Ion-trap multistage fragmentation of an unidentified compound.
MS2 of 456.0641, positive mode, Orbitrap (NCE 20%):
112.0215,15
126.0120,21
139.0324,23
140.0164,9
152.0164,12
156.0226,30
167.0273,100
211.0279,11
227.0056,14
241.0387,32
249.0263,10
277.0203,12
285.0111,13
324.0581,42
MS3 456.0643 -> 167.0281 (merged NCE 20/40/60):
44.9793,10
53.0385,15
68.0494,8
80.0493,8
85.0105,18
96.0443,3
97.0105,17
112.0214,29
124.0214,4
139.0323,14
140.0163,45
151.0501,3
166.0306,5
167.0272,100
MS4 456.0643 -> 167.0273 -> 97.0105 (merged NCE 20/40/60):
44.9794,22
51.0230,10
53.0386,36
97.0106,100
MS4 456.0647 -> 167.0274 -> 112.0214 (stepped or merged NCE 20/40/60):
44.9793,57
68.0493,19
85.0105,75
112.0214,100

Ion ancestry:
C16H18N5O7S2+ -(C9H11N3O6S)-> C7H7N2OS+ -(C2H2N2O)-> C5H5S+
C16H18N5O7S2+ -(C9H11N3O6S)-> C7H7N2OS+ -(C2HNO)-> C5H6NS+
Precursor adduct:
[M+H]+
Best-fit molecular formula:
C16H17N5O7S2
What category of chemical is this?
Lactams / Beta lactams
Biosynthetic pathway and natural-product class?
Amino acids and Peptides / β-lactams / Cephalosporins
Title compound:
cefotaxime
Deduced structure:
CON=C(C(=O)NC1C(=O)N2C(C(=O)O)=C(COC(C)=O)CSC12)c1csc(N)n1
